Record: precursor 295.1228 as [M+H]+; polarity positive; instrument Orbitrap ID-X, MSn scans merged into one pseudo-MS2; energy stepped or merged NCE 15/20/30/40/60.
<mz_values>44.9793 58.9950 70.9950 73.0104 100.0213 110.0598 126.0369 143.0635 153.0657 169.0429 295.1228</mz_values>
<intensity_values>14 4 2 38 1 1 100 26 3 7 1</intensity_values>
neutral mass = 294.1150
candidate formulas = C13H15F5N2 (-0.1 ppm), C13H18N4O2S (+1.6 ppm), C12H20ClFN2O3 (+3.0 ppm), C10H16F6N2O (-3.9 ppm); 16 CHNOPSFCl formulas within 5 ppm
formula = C13H18N4O2S
fragments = 169.0429 C7H9N2OS+, 153.0657 C7H9N2O2+, 143.0635 C6H11N2S+, 126.0369 C6H8NS+
rdbe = 7
groups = urea, thiazole
smiles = o1nc(C)c(NC(=O)NC(C)c2ncc(C)s2)c1CC
